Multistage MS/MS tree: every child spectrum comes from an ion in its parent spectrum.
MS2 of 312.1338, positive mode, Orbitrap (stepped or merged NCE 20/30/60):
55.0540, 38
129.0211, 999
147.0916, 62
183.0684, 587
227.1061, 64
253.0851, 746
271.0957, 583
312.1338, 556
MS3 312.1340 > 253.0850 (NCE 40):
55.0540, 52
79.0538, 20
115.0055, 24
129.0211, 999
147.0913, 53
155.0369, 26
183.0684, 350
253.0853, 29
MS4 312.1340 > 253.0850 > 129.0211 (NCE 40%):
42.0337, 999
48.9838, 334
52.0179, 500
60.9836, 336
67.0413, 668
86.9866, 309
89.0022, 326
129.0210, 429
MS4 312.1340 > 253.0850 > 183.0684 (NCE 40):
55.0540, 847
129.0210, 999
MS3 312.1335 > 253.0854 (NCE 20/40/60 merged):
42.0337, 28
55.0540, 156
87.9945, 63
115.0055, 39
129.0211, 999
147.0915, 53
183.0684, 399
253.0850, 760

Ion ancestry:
C12H19ClN7O+ -(CH5N3)-> C11H14ClN4O+
C12H19ClN7O+ -(CH5N3)-> C11H14ClN4O+
Precursor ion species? [M+H]+. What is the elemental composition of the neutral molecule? C12H18ClN7O. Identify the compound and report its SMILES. NC(N)=NC(=O)c1nc(Cl)c(N2CCCCCC2)nc1N. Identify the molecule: n,n-hexamethyleneamiloride.
